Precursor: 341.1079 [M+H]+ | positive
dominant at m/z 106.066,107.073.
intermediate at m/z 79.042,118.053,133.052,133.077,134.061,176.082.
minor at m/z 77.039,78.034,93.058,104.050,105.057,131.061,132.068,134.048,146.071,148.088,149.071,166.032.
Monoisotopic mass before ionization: 340.0994. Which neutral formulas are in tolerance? C17H16N4O2S (+3.6 ppm), C24H17Cl (-3.7 ppm), C10H16F3N6O2P (-5.4 ppm), C14H14F2N4O4 (+6.8 ppm), C12H21ClN2O7 (-9.1 ppm); 87 CHNOPSFCl formulas within 10 ppm. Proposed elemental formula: C17H16N4O2S. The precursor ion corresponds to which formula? C17H17N4O2S+. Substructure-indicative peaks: 77.039 = phenyl. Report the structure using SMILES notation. n1sc(NC(=O)c2ccncc2CC)nc1-c1ccc(OC)cc1. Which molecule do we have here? 3-ethyl-N-[3-(4-methoxyphenyl)-1,2,4-thiadiazol-5-yl]pyridine-4-carboxamide. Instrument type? Bruker timsTOF Pro 2. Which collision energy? 60 eV. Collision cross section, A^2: 188.8.
